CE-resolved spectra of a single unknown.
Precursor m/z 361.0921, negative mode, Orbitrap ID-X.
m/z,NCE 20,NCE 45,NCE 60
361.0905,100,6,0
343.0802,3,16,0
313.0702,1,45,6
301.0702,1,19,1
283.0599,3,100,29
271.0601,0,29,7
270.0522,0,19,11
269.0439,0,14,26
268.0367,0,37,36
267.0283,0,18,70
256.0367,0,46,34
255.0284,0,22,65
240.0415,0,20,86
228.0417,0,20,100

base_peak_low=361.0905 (C18H17O8-); base_peak_high=228.0417 (C13H8O4-)
1. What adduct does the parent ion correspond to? [M-H]-
2. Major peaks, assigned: 343.0802 C18H15O7-, 313.0702 C17H13O6-, 301.0702 C16H13O6-, 283.0599 C16H11O5-, 271.0601 C15H11O5-, 270.0522 C15H10O5-, 269.0439 C15H9O5-, 268.0367 C15H8O5-
3. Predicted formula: C18H18O8
4. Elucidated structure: COc1cc(O)c(C(CO)C(O)CO)c2oc3cccc(O)c3c(=O)c12
5. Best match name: Secosterigmatocystin
